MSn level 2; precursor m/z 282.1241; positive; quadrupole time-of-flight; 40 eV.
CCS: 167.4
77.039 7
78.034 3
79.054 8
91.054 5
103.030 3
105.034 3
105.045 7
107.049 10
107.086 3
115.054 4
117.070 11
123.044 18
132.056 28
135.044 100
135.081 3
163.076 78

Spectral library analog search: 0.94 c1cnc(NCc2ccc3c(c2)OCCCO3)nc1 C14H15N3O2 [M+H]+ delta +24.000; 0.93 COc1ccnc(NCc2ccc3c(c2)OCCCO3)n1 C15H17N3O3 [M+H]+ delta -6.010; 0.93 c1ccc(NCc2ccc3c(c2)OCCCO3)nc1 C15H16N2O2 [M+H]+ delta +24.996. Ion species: [M+H]+. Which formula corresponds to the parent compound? C16H15N3O2. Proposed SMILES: N#Cc1cccnc1NCc1ccc2c(c1)OCCCO2.
